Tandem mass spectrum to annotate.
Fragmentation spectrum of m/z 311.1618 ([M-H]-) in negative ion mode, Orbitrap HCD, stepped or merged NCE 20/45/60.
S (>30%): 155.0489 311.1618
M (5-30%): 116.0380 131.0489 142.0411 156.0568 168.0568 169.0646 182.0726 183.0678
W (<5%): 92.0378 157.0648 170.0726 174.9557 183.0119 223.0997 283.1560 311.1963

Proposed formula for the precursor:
C16H19N6O-
Which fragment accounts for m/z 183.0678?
C10H7N4-
From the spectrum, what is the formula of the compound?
C16H20N6O
What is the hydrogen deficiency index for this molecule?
10
Which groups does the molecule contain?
tertiary amine; benzene ring; morpholine; imidazole
Translate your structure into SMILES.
CC1CN(Cc2cn(-c3ccc4nc[nH]c4c3)nn2)CC(C)O1
